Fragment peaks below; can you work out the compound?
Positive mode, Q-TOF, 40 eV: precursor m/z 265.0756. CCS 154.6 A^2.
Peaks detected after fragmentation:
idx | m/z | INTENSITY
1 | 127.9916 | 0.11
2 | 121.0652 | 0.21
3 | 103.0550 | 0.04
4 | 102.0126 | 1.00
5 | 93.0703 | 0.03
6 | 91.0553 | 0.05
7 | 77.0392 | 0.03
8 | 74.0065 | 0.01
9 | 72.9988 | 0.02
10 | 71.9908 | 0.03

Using [M+H]+, the arithmetic 265.0756 - 1.0073 gives 264.0683 Da for M.
Q: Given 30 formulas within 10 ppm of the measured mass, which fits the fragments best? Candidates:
C11H12N4O2S +0.9 ppm, 100%
C8H13FN4O3S -3.5 ppm, 100%
C9H17N2O3PS -5.4 ppm, 100%
C10H17ClN2O2S -6.1 ppm, 97%
Coverage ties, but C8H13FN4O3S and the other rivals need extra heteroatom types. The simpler C11H12N4O2S is right (+0.9 ppm; RDBE 8).
Candidate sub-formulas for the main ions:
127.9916 C3H2N3OS+, loss of C8H11NO
121.0652 C8H9O+, loss of C3H4N4OS
103.0550 C8H7+, loss of C3H6N4O2S
102.0126 C2H4N3S+, loss of C9H9NO2
91.0553 C7H7+, loss of C4H6N4O2S; benzyl/tropylium
Portions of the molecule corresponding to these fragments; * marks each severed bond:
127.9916 *C(=O)Nc1cnns1
121.0652 *CCc1cccc(O)c1
103.0550 *CCc1cccc(*)c1
102.0126 *Nc1cnns1
Compound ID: 1-[2-(3-hydroxyphenyl)ethyl]-3-(1,2,3-thiadiazol-5-yl)urea; molecular formula C11H12N4O2S; SMILES O=C(NCCc1cccc(O)c1)Nc1cnns1
